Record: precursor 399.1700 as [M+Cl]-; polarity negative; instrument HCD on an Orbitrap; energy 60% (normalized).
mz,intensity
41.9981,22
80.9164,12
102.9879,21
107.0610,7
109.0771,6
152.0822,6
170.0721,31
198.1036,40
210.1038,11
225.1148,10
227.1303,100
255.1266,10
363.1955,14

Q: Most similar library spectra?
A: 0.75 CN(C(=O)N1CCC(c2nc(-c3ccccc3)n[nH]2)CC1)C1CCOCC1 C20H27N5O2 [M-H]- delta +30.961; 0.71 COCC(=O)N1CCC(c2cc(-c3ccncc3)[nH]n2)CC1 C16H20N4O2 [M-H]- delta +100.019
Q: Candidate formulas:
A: C12H28N8O3S (+0.2 ppm), C20H24N6O (-1.5 ppm), C15H24F4N6 (+2.0 ppm), C12H26ClFN10 (-2.3 ppm), C17H30F2N2O2S (+2.7 ppm); 21 CHNOPSFCl formulas within 5 ppm
Q: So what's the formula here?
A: C20H24N6O
Q: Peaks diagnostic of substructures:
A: 41.9981 = cyanate
Q: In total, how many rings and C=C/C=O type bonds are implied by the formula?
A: 12
Q: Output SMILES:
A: CC(C)(C(=O)N1CCC(c2nc(-c3ccccc3)n[nH]2)CC1)c1cnc[nH]1
